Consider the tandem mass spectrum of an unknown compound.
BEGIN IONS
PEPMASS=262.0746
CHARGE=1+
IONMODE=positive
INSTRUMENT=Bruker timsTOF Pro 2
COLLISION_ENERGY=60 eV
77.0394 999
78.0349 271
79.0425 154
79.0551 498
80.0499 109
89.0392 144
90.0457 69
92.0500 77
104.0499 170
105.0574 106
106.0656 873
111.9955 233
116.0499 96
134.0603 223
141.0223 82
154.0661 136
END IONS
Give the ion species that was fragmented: [M+H]+. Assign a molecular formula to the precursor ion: C13H13ClN3O+. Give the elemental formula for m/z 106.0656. C7H8N+. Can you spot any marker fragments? 77.0394 = phenyl. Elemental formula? C13H12ClN3O. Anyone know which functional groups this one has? amide; aniline nitrogen; benzene ring; pyridine; aryl chloride. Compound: 3-{[(5-chloropyridin-2-yl)amino]methyl}benzamide. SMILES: NC(=O)c1cccc(CNc2ccc(Cl)cn2)c1.
